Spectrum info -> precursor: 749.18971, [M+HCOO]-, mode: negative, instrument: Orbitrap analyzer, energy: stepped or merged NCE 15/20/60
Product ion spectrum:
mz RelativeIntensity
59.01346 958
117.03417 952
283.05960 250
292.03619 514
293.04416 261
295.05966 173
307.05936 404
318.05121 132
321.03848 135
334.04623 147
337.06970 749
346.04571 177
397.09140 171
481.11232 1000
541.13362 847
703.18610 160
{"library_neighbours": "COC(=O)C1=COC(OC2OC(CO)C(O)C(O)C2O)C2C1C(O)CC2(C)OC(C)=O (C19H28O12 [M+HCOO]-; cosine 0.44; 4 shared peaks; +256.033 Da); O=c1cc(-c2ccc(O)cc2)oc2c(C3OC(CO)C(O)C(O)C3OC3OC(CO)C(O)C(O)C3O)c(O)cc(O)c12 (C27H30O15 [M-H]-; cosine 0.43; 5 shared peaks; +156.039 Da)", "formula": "C33H36O17", "fragments": "541.13362 C27H25O12-, 481.11232 C25H21O10-, 337.06970 C19H13O6-, 117.03417 C8H5O-, 59.01346 C2H3O2-", "class": "Phenylpropanoids and polyketides > Flavonoids > Flavonoid glycosides", "smiles": "COc1c(C2OCC(OC(C)=O)C(OC(C)=O)C2OC(C)=O)c(O)cc2oc(-c3ccc(OC4OC(CO)C(O)C(O)C4O)cc3)cc(=O)c12"}
